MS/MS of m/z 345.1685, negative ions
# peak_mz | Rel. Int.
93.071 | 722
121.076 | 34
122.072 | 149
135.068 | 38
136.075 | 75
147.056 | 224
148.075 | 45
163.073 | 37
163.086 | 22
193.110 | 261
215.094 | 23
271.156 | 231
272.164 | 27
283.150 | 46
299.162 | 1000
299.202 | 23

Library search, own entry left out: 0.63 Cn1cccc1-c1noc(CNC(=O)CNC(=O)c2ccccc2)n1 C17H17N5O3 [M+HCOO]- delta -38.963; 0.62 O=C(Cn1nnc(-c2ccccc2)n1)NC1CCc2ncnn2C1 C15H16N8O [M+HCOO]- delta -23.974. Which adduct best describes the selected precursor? [M+HCOO]-. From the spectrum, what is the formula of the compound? C15H20N6O. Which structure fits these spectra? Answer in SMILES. C#CCCC1(CCC(=O)NCc2nnc3n2CCCC3)N=N1. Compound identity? 3-[3-(but-3-yn-1-yl)-3H-diazirin-3-yl]-N-({5H,6H,7H,8H-[1,2,4]triazolo[4,3-a]pyridin-3-yl}methyl)propanamide. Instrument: Bruker timsTOF Pro 2. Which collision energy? 20 eV. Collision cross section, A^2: 182.6.
